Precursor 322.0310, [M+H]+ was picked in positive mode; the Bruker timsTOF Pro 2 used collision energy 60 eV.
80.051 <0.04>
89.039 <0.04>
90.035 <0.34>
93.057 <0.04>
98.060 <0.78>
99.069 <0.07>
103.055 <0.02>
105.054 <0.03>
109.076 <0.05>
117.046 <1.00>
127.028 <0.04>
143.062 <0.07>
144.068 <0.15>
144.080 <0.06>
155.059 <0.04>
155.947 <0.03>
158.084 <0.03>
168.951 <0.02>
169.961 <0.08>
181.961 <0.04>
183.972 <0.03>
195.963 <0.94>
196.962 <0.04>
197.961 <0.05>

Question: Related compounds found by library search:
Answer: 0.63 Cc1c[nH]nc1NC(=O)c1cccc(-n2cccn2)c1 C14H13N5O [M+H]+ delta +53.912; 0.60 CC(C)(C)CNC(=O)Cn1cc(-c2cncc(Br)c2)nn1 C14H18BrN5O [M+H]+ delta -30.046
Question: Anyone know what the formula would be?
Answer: C12H12BrN5O
Question: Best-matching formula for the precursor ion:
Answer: C12H13BrN5O+
Question: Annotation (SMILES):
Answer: CN1CCC(n2cc(-c3cncc(Br)c3)nn2)C1=O
Question: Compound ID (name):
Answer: 3-[4-(5-bromopyridin-3-yl)-1H-1,2,3-triazol-1-yl]-1-methylpyrrolidin-2-one
